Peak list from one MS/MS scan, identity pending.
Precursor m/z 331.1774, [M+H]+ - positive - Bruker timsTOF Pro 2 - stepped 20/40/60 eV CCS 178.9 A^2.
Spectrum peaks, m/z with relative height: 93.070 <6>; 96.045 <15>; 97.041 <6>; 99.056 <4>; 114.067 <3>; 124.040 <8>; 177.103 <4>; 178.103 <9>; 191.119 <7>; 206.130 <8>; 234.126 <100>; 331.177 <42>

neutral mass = 330.1692
formula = C17H22N4O3
groups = amide; pyrrolidine
smiles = CCc1nnc(C23CCCC2CN(C(=O)c2oc(C)nc2C)C3)o1
